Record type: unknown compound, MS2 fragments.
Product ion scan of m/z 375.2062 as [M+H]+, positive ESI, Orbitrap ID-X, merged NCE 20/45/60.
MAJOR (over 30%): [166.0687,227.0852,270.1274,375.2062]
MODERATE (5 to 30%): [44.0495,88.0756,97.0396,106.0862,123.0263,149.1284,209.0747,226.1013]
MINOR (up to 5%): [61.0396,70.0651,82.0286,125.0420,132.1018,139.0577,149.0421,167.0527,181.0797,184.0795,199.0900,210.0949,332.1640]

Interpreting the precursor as [M+H]+ gives M = 375.2062 - 1.0073, i.e. 374.1989 Da.
Even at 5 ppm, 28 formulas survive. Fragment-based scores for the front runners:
C14H24F2N8O2 -0.3 ppm, 70%
C16H30N4O4S +0.4 ppm, 100%
C24H26N2O2 -1.3 ppm, 70%
m/z 166.0687 fits C16H30N4O4S (as C9H12NS+) and rules out C24H26N2O2.
Fragments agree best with C16H30N4O4S, which has 4 rings plus double bonds and a +0.4 ppm error.
Subformula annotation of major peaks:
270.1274 C12H20N3O2S+, loss of C4H11NO2
227.0852 C10H15N2O2S+, loss of C6H16N2O2
226.1013 C10H16N3OS+, loss of C6H15NO3
166.0687 C9H12NS+, loss of C7H19N3O4
44.0495 C2H6N+, loss of C14H25N3O4S
Substructures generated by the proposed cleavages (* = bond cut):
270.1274 *CCNC(=O)CCCCC1SCC2NC(=O)NC21
227.0852 *C(=O)CCCCC1SCC2NC(=O)NC21
Spectrum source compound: NCCOCCOCCNC(=O)CCCCC1SCC2NC(=O)NC21, C16H30N4O4S.
